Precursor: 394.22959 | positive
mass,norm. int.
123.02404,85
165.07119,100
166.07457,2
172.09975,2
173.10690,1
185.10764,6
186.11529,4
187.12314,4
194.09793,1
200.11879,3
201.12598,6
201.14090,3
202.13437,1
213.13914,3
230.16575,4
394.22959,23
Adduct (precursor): [M+H]+
Formulas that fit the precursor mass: C18H33ClF5N (+0.4 ppm), C24H28FN3O (+1.7 ppm), C13H31ClF3N7O (-1.9 ppm), C22H33FNO2P (-2.5 ppm), C27H27N3 (+4.6 ppm); 23 CHNOPSFCl formulas within 5 ppm
What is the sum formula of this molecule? C24H28FN3O
Assign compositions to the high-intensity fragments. 213.13914 C14H17N2+, 201.12598 C12H15N3+, 187.12314 C12H15N2+, 186.11529 C12H14N2+, 185.10764 C12H13N2+, 165.07119 C10H10FO+, 123.02404 C7H4FO+
Can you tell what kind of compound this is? Organooxygen compounds / Carbonyl compounds
Substructures: ketone, tertiary amine, aniline nitrogen, benzene ring, piperidine, aryl fluoride
Structural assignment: CN1CCN2c3c(cccc31)C1CN(CCCC(=O)c3ccc(F)cc3)CCC12
Name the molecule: lumateperone
MS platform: Orbitrap ID-X
Which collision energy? NCE 20/45/60 merged
